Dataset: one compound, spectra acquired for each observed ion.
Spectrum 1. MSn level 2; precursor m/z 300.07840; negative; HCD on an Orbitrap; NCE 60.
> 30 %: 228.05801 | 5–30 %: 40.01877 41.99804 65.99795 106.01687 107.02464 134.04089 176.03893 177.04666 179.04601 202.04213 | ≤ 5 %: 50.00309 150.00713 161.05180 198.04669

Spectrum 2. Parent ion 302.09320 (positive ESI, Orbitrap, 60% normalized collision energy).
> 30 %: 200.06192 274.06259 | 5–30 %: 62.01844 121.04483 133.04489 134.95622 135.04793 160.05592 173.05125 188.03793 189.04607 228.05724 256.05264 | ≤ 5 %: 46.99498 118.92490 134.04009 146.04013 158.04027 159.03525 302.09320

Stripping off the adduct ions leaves 301.0857 from 300.07840 as [M-H]-, 301.0859 from 302.09320 as [M+H]+.
Question: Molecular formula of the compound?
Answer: C15H12FN3O3
Question: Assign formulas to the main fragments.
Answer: from the [M+H]+ precursor, 274.06259 C13H9FN3O3+, 256.05264 C13H7FN3O2+, 228.05724 C12H7FN3O+, 200.06192 C11H7FN3+
Question: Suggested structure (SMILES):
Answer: CCOC(=O)c1cn2cc(-c3ccc(F)cc3)[nH]c(=O)c2n1
Question: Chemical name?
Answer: ethyl 6-(4-fluorophenyl)-8-oxo-7H,8H-imidazo[1,2-a]pyrazine-2-carboxylate
